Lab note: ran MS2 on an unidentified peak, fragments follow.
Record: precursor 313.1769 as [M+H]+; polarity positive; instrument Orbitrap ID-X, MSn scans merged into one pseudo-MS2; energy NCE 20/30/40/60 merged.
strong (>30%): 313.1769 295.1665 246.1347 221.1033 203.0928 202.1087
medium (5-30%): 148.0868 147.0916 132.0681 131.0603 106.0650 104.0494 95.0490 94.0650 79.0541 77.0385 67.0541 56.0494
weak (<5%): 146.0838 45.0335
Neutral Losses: H2O (water) to 295.1665
Formula: C16H20N6O
Smiles: Cc1nn(C)c(C)c1-c1cc(C(=O)NCCn2cccc2)[nH]n1
